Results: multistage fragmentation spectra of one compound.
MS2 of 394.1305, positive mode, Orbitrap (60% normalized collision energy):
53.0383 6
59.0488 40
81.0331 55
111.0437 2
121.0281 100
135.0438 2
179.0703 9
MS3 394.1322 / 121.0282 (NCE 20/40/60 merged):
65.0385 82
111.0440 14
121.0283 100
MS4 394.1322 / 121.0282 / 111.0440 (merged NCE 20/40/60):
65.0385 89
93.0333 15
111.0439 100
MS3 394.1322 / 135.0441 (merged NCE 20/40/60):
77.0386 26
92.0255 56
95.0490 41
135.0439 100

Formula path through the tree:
C19H24NO6S+, minus C12H19NO4S gives C7H5O2+
C19H24NO6S+, minus C11H17NO4S gives C8H7O2+
Question: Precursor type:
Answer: [M+H]+
Question: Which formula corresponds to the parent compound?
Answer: C19H23NO6S
Question: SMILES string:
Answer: COCCOc1ccc(C(=O)N2CCC(S(=O)(=O)Cc3ccco3)C2)cc1
